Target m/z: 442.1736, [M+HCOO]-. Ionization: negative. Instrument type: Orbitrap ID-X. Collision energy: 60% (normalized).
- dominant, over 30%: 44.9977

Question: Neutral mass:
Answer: 397.1750
Question: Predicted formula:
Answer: C20H23N5O4
Question: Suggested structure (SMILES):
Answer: Cc1cccc(N2N=C(C(=O)N3CC(O)CC3c3nnc(CC)o3)CCC2=O)c1
